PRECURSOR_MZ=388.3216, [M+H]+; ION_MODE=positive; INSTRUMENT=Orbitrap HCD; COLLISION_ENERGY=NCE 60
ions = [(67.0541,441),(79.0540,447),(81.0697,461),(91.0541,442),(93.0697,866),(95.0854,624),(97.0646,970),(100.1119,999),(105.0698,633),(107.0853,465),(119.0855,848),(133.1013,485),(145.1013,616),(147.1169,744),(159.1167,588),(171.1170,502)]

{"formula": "C25H41NO2", "fragments": "147.1169 C11H15+, 145.1013 C11H13+, 119.0855 C9H11+, 105.0698 C8H9+, 100.1119 C6H14N+, 97.0646 C6H9O+, 95.0854 C7H11+, 93.0697 C7H9+", "class": "Steroids and steroid derivatives / Androstane steroids", "smiles": "CCN(CC)CCOC1CCC2(C)C(=CCC3C4CCC(=O)C4(C)CCC32)C1"}
